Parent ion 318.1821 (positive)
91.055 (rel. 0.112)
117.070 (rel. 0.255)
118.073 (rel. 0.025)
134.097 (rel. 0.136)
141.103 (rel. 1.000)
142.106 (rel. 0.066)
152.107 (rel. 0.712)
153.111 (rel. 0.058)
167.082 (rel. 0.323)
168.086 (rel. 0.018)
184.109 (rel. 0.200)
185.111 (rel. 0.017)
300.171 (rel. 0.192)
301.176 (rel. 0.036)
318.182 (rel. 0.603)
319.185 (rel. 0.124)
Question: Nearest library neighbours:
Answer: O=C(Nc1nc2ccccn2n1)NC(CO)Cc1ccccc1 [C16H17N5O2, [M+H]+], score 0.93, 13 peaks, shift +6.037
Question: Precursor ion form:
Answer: [M+H]+
Question: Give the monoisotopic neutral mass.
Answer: 317.1739
Question: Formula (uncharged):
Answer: C17H23N3O3
Question: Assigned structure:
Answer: CC(C)(C)c1cc(NC(=O)NC(CO)Cc2ccccc2)no1
Question: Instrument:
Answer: Bruker timsTOF Pro 2
Question: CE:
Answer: 20 eV
Question: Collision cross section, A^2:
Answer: 180.5
